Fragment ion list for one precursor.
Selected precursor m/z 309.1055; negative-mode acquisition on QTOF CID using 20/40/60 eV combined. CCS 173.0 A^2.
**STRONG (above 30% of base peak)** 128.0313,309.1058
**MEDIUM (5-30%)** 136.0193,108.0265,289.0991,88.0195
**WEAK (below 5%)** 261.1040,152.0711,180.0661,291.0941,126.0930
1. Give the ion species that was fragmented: [M-H]-
2. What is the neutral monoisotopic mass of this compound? 310.1129
3. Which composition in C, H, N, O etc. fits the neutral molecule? C15H16F2N2O3
4. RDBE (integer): 8
5. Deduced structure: C(=O)(Nc1cccc(F)c1F)C(=O)NC12CC(C)(C1)OC2C
